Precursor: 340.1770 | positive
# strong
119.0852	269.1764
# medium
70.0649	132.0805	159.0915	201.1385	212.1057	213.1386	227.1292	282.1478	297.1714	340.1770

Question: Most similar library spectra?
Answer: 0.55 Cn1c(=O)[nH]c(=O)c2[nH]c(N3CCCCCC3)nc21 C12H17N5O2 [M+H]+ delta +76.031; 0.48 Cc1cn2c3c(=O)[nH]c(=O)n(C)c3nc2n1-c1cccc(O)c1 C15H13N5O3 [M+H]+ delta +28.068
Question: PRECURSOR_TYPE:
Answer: [M+H]+
Question: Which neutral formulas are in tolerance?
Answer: C18H21N5O2 (+0.6 ppm), C14H26FNO7 (+1.2 ppm), C16H26N3O3P (-4.3 ppm), C13H21F4N5O (+4.4 ppm); 17 CHNOPSFCl formulas within 5 ppm
Question: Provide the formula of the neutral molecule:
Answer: C18H21N5O2
Question: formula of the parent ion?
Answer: C18H22N5O2+
Question: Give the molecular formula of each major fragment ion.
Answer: 132.0805 C9H10N+, 119.0852 C9H11+, 70.0649 C4H8N+
Question: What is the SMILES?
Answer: Cc1cc(C)cc(N2CC(C)Cn3c2nc2c3c(=O)[nH]c(=O)n2C)c1
Question: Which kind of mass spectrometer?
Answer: Orbitrap ID-X
Question: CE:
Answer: NCE 60%
